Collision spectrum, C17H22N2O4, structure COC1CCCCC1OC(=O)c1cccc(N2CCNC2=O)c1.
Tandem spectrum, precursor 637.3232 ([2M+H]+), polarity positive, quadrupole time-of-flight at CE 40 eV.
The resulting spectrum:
strong (>30%): 207.0766 189.0656 113.0977
medium (5-30%): 319.1664
weak (<5%): 81.0707 79.0560
